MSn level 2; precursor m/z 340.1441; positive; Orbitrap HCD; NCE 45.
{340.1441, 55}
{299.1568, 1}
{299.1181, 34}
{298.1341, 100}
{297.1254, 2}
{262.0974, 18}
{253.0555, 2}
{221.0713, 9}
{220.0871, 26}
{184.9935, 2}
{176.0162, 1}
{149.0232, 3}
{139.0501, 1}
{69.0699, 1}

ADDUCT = [M+H]+
FORMULA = C22H17N3O
FRAGMENTS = 298.1341 C20H16N3+, 262.0974 C16H12N3O+, 220.0871 C14H10N3+
SMILES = n1c(-c2ccccc2)c(-c2ccccc2)nc2ccc(NC(C)=O)cc12
